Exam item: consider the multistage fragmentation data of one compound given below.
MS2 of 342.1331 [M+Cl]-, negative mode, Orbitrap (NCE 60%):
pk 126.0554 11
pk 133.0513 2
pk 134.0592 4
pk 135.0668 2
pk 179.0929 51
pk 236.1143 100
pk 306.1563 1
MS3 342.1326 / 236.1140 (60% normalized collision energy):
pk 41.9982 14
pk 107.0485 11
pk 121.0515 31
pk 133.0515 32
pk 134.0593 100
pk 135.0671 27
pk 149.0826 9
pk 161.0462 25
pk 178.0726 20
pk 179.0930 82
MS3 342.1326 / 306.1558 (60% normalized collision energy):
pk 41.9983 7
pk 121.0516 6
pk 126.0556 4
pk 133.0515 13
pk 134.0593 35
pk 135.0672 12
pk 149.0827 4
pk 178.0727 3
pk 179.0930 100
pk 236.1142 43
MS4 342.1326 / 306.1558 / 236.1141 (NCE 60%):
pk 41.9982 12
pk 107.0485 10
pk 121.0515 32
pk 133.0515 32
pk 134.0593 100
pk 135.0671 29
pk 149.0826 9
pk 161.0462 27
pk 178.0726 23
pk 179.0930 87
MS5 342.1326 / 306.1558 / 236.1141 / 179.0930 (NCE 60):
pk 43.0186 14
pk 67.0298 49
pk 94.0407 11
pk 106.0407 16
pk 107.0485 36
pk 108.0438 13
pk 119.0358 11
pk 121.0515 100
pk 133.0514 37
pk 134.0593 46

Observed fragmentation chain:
C14H21ClN5O3-, minus C4H7ClO gives C10H14N5O2-
C14H21ClN5O3-, minus ClH gives C14H20N5O3-, minus C4H6O gives C10H14N5O2-, minus C2H3NO gives C8H11N4O-
Question: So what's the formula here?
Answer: C14H21N5O3
Question: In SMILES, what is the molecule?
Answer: CCCC(=O)NCC(=O)Nc1cnc(N2CCOCC2)nc1
